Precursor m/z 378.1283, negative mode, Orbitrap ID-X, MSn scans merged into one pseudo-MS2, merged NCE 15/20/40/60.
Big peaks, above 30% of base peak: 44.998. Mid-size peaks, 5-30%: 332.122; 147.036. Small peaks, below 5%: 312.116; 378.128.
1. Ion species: [M+HCOO]-
2. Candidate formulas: C14H18F3N3O3 (+0.2 ppm), C9H19ClF3N7O (+2.8 ppm), C8H19F3N7O2P (+3.3 ppm); 26 CHNOPSFCl formulas within 5 ppm
3. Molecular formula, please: C14H18F3N3O3
4. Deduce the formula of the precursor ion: C15H19F3N3O5-
5. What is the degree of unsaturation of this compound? 6
6. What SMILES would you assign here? O=C(NCc1cccnc1OCC(F)(F)F)N1CCCC(O)C1
